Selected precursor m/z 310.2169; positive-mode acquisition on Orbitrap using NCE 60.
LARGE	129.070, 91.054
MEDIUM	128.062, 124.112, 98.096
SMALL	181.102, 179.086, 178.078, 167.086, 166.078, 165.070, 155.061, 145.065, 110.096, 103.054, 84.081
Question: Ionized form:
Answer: [M+H]+
Question: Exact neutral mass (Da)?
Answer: 309.2093
Question: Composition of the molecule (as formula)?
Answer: C21H27NO
Question: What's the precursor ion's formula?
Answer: C21H28NO+
Question: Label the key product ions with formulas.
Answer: 129.070 C10H9+, 128.062 C10H8+, 91.054 C7H7+
Question: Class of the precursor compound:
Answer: Benzenoids > Benzene and substituted derivatives > Diphenylmethanes
Question: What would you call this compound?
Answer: Diphenidol
Question: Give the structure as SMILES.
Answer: OC(CCCN1CCCCC1)(c1ccccc1)c1ccccc1
